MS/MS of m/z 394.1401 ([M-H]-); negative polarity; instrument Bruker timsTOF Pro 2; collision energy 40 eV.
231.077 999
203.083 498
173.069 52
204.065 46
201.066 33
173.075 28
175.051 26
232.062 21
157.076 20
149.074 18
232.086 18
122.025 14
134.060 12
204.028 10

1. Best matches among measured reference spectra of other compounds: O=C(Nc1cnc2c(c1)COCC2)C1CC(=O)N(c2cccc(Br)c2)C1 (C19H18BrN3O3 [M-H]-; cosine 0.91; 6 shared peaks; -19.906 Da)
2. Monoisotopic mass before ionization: 395.1481
3. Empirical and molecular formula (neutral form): C21H21N3O5
4. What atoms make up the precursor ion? C21H20N3O5-
5. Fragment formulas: 231.077 C12H11N2O3-, 203.083 C11H11N2O2-, 201.066 C11H9N2O2-
6. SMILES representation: O1CCOc2cc(N3CC(C(=O)Nc4cnc5c(c4)COCC5)CC3=O)ccc21
